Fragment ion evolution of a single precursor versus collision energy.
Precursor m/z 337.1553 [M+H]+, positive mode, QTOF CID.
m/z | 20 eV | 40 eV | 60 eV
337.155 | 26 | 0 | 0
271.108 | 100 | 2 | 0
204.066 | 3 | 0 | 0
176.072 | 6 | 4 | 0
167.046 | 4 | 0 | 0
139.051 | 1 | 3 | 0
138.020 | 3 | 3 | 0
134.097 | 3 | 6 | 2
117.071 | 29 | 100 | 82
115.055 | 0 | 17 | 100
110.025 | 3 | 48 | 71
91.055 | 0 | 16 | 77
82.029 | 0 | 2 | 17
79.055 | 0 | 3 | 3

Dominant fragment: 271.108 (C15H15N2O3+) at low energy, 115.055 (C9H7+) at high energy.
1. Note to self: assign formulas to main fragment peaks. 271.108 C15H15N2O3+, 117.071 C9H9+, 115.055 C9H7+, 110.025 C5H4NO2+, 91.055 C7H7+, 82.029 C4H4NO+
2. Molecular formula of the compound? C20H20N2O3
3. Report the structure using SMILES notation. O=C(CN1C(=O)C2C3C=CC(C3)C2C1=O)NCC1Cc2ccccc21
